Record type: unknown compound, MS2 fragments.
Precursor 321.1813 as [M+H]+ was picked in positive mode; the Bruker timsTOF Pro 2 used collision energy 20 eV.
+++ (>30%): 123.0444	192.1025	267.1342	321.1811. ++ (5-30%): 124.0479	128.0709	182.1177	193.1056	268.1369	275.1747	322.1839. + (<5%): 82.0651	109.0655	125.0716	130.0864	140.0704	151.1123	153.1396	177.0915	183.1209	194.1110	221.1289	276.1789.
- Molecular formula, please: C17H24N2O4
- Proposed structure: Cc1cc(C(=O)NC2CC(N(CC(=O)O)CC3CC3)C2)c(C)o1
